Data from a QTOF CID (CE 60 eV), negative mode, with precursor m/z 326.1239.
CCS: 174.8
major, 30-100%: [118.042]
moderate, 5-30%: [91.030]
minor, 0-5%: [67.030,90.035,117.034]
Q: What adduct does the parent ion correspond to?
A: [M-H]-
Q: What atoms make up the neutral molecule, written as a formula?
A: C14H16F3N5O
Q: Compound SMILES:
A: O=C(NC1CCN(CC(F)(F)F)CC1)c1cnn2ccncc12
